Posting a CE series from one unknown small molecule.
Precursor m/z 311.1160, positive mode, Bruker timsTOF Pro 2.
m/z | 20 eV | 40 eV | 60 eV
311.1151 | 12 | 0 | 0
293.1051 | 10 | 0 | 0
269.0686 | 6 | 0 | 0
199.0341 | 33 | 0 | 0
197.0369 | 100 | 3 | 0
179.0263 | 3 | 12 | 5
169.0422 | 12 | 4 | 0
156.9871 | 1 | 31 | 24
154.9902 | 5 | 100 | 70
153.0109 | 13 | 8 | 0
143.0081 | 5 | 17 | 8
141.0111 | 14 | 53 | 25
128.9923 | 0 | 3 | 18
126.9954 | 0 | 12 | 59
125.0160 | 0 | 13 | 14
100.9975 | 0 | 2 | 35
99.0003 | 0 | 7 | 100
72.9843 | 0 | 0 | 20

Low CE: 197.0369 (C10H10ClO2+) most intense. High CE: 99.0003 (C5H4Cl+) most intense.
Q: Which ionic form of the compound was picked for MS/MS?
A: [M+H]+
Q: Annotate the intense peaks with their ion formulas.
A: 293.1051 C15H18ClN2O2+; 197.0369 C10H10ClO2+; 179.0263 C10H8ClO+; 169.0422 C9H10ClO+; 154.9902 C7H4ClO2+; 153.0109 C8H6ClO+; 141.0111 C7H6ClO+; 126.9954 C6H4ClO+
Q: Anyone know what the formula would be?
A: C15H19ClN2O3
Q: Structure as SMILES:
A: CCCOc1ccc(Cl)cc1C(=O)NCC1CCC(=O)N1
Q: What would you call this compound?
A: 5-chloro-N-[(5-oxopyrrolidin-2-yl)methyl]-2-propoxybenzamide
